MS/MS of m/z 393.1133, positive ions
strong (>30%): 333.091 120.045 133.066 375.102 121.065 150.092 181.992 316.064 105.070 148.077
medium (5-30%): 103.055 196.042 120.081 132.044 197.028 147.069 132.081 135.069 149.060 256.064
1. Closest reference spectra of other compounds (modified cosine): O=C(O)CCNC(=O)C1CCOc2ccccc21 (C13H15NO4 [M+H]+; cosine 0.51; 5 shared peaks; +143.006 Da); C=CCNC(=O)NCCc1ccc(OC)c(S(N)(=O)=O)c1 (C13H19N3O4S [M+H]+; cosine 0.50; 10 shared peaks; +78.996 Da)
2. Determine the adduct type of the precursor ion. [M+H]+
3. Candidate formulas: C13H21ClF4N4OS (-0.1 ppm), C18H20N2O6S (+4.6 ppm), C13H21ClN6O4S (+6.8 ppm), C17H23Cl2F5 (-9.4 ppm); 179 CHNOPSFCl formulas within 10 ppm
4. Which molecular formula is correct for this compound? C18H20N2O6S
5. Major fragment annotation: 375.102 C18H19N2O5S+, 333.091 C16H17N2O4S+, 133.066 C9H9O+, 121.065 C8H9O+, 120.045 C7H6NO+
6. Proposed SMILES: c1(S(=O)(=O)Nc2ccc(C(=O)O)cc2)cc(CCNC(C)=O)ccc1OC
7. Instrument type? Bruker timsTOF Pro 2
8. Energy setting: 40 eV
9. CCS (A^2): 181.0
